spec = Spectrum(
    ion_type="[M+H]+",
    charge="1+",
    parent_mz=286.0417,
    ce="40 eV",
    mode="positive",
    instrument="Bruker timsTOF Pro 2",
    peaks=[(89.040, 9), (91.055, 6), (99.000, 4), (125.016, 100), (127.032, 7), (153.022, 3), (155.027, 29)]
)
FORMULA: C11H12ClN3O2S
SMILES: COc1ccc(Cl)cc1Cn1cnnc1S(C)=O
